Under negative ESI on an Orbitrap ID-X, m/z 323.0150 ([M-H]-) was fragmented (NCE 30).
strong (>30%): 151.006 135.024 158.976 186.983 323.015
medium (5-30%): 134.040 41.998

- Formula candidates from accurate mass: C8H19Cl2N2O3PS (-2.6 ppm), C16H6ClFN4O (+2.7 ppm), C16H8F4OS (-2.8 ppm), C15H11Cl2FN2O (-3.0 ppm), C13H12N2O4S2 (-4.9 ppm); 52 CHNOPSFCl formulas within 5 ppm
- Formula: C15H11Cl2FN2O
- Moieties: amide; benzene ring; aryl fluoride; aryl chloride
- Report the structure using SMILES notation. O=C(Cc1ccc(F)cc1)NN=Cc1ccc(Cl)cc1Cl
